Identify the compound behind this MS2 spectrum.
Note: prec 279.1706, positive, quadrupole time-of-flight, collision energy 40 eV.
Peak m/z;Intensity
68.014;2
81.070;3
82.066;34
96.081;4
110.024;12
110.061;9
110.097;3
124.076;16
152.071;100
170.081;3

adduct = [M+H]+
formula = C15H22N2O3
smiles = Cc1oc(C(C)C)nc1C(=O)N1CC2CCC(O)C2C1
